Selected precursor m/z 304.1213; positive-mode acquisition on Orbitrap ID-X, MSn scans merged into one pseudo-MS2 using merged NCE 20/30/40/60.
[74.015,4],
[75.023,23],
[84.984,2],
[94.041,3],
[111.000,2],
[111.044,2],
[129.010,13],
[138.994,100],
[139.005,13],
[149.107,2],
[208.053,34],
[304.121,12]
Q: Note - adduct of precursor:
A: [M+H]+
Q: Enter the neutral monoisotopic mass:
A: 303.1138
Q: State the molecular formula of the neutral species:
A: C16H18ClN3O
Q: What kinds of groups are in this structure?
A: amide; benzene ring; pyrrolidine; pyrazole; aryl chloride
Q: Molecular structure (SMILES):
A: Cc1n[nH]c(C)c1C1CCCN1C(=O)c1ccccc1Cl
Q: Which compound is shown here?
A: 4-[1-(2-chlorobenzoyl)pyrrolidin-2-yl]-3,5-dimethyl-1H-pyrazole
